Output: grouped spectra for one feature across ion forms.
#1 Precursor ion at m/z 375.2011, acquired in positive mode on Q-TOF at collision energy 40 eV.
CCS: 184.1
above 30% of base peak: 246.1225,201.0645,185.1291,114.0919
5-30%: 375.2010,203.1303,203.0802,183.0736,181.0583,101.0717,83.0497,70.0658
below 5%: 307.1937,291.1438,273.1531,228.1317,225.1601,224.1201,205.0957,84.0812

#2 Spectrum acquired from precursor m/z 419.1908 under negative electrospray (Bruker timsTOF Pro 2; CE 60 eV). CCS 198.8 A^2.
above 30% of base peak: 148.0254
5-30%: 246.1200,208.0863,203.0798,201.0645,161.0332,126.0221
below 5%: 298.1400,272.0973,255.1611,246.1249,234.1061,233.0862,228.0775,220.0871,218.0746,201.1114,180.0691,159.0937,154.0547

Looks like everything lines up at 374.1938 from 375.2011 as [M+H]+, 374.1926 from 419.1908 as [M+HCOO]- neutral.
FORMULA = C17H25F3N4O2
FRAGMENTS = from the [M+H]+ precursor, 203.0802 C9H10F3N2+, 201.0645 C9H8F3N2+, 185.1291 C9H17N2O2+, 114.0919 C6H12NO+, 83.0497 C5H7O+
SMILES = CN(CC(=O)NC1CCOCC1)CC1CCc2nc(C(F)(F)F)cn2C1
